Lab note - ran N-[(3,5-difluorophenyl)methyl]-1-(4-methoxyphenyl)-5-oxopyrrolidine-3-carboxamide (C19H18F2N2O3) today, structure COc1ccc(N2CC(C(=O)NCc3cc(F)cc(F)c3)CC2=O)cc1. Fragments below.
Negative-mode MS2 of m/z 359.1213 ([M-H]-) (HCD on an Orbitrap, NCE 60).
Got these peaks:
**MEDIUM (5-30%)** 92.050	138.016	206.043
**STRONG (above 30% of base peak)** 41.998	82.030	113.021	127.037	168.027	181.047	196.022	196.058	224.053
